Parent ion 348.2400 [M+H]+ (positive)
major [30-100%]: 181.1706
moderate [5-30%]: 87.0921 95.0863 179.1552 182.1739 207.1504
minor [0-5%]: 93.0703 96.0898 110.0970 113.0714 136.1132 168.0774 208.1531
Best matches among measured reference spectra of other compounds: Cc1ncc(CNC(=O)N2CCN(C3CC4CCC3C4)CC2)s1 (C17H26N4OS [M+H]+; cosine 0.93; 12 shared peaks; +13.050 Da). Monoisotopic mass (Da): 347.2321. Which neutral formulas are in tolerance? C18H29N5O2 (+1.7 ppm), C17H33NO6 (+5.6 ppm), C16H28F3N5 (+8.8 ppm), C15H30F5N3 (-9.4 ppm); 14 CHNOPSFCl formulas within 10 ppm. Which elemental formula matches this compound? C18H29N5O2. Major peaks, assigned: 207.1504 C12H19N2O+; 181.1706 C11H21N2+; 95.0863 C7H11+. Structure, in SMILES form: Cc1noc(CCCNC(=O)N2CCN(C3CC4CCC3C4)CC2)n1. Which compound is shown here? 4-{bicyclo[2.2.1]heptan-2-yl}-N-[3-(3-methyl-1,2,4-oxadiazol-5-yl)propyl]piperazine-1-carboxamide. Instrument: Bruker timsTOF Pro 2. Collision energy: 40 eV. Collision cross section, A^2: 177.9.
